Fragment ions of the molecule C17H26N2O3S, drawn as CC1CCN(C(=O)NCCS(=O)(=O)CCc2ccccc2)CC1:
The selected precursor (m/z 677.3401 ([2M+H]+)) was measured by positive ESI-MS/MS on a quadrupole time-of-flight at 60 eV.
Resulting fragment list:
strong (>30%): 126.0916
medium (5-30%): 83.0858 100.1129
weak (<5%): 97.0653
